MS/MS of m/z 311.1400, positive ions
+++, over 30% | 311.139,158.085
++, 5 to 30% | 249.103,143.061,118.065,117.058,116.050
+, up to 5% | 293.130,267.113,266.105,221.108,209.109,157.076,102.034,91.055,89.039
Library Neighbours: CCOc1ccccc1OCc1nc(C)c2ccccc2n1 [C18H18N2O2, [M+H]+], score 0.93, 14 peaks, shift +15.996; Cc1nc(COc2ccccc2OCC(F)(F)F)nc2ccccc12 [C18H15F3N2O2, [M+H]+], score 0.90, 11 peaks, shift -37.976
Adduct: [M+H]+
Formula: C18H18N2O3
Smiles: Cc1nc(COc2ccc(OCCO)cc2)nc2ccccc12
Instrument: Bruker timsTOF Pro 2
Collision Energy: 20/40/60 eV combined
Ccs: 181.3
